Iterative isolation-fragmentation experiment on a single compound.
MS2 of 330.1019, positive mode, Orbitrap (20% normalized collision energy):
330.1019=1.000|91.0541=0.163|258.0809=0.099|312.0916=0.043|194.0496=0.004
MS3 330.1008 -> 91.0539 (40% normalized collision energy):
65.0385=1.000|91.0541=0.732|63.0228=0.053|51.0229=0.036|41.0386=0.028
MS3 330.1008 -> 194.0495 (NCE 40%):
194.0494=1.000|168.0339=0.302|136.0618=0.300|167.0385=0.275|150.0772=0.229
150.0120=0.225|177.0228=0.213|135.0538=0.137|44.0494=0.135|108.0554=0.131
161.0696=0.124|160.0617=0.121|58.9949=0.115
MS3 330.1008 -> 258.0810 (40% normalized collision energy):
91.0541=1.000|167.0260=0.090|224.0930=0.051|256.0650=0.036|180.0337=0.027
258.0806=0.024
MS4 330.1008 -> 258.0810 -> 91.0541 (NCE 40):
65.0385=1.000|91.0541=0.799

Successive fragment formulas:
C15H16N5O2S+ -(C8H9N5O2S)-> C7H7+
C15H16N5O2S+ -(C8H8O2)-> C7H8N5S+
C15H16N5O2S+ -(C3H4O2)-> C12H12N5S+ -(C5H5N5S)-> C7H7+
Precursor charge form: [M+H]+. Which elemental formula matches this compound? C15H15N5O2S. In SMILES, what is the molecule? CC(Sc1nc2c(N)ncnc2n1Cc1ccccc1)C(=O)O.
